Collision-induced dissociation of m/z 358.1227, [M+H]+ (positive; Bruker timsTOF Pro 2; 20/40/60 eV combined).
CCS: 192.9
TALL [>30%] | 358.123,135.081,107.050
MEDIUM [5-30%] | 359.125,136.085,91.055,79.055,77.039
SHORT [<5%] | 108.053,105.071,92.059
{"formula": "C18H19N3O3S", "smiles": "CCOc1cccc(CNc2ncnc3ccc(S(C)(=O)=O)cc23)c1"}
